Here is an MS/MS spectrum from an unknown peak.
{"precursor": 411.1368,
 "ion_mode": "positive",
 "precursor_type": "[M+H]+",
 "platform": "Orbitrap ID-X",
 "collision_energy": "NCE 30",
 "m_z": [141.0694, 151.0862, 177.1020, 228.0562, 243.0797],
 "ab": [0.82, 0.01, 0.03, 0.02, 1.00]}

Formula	C22H22N2O4S
Groups	amide, methoxy, aniline nitrogen, sulfonamide, benzene ring
Smiles	COc1ccc(N2CCCS2(=O)=O)cc1NC(=O)Cc1cccc2ccccc12
